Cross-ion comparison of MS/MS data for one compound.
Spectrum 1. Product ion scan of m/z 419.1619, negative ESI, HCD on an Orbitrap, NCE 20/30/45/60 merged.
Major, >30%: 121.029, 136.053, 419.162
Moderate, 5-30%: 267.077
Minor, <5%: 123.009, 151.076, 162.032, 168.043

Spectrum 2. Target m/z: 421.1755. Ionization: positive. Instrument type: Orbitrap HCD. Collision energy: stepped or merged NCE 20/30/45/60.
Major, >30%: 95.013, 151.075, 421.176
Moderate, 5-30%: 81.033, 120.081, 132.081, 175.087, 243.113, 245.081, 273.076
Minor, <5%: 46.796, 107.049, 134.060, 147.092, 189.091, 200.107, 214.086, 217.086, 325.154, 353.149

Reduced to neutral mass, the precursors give 420.1692 from 419.1619 as [M-H]-; 420.1682 from 421.1755 as [M+H]+.
Q: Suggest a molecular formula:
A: C24H24N2O5
Q: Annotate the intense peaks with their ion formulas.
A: from the [M-H]- precursor, 267.077 C15H11N2O3-; 136.053 C8H8O2-; 121.029 C7H5O2-
Q: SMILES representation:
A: COc1ccc(CC(=O)Nc2ccc3c(c2)CN(C(=O)c2ccco2)CC3)cc1OC
